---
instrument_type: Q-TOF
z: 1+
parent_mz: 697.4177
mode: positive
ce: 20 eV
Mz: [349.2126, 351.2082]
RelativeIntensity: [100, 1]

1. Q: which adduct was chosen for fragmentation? [2M+H]+
2. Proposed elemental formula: C19H28N2O4
3. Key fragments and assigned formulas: 349.2126 C19H29N2O4+
